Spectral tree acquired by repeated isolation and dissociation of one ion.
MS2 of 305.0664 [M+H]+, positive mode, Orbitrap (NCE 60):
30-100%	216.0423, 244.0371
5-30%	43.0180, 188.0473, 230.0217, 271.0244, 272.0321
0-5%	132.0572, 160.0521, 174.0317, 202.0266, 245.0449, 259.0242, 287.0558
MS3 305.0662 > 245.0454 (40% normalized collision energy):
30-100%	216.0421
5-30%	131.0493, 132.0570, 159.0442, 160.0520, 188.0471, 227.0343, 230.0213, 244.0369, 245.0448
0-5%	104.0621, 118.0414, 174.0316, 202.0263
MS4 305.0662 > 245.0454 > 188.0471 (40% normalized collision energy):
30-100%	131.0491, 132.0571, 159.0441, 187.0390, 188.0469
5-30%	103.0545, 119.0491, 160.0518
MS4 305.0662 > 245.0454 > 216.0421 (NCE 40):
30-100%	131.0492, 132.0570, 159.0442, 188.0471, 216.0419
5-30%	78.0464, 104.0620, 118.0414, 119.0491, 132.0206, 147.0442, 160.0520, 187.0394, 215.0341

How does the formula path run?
C15H13O7+ -(C2H4O2)-> C13H9O5+ -(C2HO2)-> C11H8O3+
C15H13O7+ -(C2H4O2)-> C13H9O5+ -(CHO)-> C12H8O4+
1. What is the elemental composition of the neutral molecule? C15H12O7
2. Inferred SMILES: COc1cc2oc3c(c(=O)c2c(C(=O)O)c1O)COC(C)=C3
